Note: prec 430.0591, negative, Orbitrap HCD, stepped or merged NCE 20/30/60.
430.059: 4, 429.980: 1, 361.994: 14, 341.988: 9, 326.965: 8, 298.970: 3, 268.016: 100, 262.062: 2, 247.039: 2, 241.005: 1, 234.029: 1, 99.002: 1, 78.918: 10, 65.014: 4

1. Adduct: [M-H]-
2. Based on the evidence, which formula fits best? C19H12F3N5O2S
3. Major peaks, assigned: 268.016 C11H5F3N3S-
4. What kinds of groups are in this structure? amide, phenol, benzene ring, thiophene, pyrazole, pyrimidine, trifluoromethyl
5. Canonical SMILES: O=C(NN=Cc1cccc(O)c1)c1cc2nc(-c3cccs3)cc(C(F)(F)F)n2n1
